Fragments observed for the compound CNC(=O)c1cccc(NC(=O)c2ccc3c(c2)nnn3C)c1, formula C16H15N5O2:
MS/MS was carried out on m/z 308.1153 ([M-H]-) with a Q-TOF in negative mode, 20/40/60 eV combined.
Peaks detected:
# Mass	Relative intensity [%]
89.028	5
118.030	15
175.052	20
206.049	8
207.056	7
264.078	34
280.109	19
308.115	100
CCS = 180.7
